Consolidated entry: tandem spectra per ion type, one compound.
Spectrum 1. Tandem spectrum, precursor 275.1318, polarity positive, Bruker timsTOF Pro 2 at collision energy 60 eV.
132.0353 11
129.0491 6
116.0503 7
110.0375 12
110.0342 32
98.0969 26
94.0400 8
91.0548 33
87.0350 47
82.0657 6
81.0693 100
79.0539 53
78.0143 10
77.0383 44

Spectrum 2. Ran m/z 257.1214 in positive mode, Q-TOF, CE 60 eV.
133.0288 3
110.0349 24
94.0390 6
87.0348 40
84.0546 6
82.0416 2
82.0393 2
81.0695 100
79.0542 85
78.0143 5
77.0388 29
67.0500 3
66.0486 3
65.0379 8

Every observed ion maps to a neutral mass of 274.1245 from 275.1318 as [M+H]+, 274.1247 from 257.1214 as [M+H-H2O]+.
Formula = C11H16F2N4O2
Fragments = from the [M+H]+ precursor, 110.0342 C4H4N3O+; 98.0969 C6H12N+; 81.0693 C6H9+; 79.0539 C6H7+; 77.0383 C6H5+
Smiles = N(C(=O)NCC1CCCC1O)c1cnn(C(F)F)c1
